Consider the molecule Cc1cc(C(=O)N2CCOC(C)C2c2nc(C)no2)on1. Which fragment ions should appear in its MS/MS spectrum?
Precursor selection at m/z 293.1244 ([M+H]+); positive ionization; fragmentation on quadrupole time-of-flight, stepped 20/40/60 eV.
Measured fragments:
mz,intensity
82.029,26
82.065,3
84.045,4
100.076,8
110.024,51
126.055,7
167.082,2
181.097,4
209.093,100
293.125,4
CCS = 165.6
